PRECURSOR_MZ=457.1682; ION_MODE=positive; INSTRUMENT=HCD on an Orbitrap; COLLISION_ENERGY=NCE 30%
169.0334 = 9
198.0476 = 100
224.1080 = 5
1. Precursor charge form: [M+H]+
2. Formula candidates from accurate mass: C23H22F2N4O4 (0.0 ppm), C25H26ClFN2O3 (-1.5 ppm), C15H29N4O10P (-2.6 ppm), C20H28F4O5S (+3.4 ppm); 134 CHNOPSFCl formulas within 5 ppm
3. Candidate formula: C23H22F2N4O4
4. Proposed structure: O=C(O)CC1CCC(c2ccc(NC(=O)c3nnc(Nc4ccc(F)c(F)c4)o3)cc2)CC1
